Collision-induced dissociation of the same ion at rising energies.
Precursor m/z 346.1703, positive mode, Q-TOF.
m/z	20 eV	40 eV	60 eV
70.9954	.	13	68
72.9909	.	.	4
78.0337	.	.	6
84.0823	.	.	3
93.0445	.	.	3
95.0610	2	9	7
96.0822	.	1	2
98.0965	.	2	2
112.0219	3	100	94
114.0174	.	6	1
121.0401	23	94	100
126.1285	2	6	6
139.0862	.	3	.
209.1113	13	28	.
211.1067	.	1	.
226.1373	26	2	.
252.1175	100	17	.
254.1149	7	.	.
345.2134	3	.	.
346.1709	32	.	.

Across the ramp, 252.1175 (C12H18N3OS+) is the base peak at the low end and 121.0401 (C6H5N2O+) at the high end.
{"adduct": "[M+H]+", "fragments": "252.1175 C12H18N3OS+, 226.1373 C11H20N3S+, 209.1113 C11H17N2S+, 121.0401 C6H5N2O+, 112.0219 C5H6NS+", "formula": "C17H23N5OS", "smiles": "Cc1nc(CN2CCC(CNC(=O)Nc3cccnc3)CC2)cs1"}
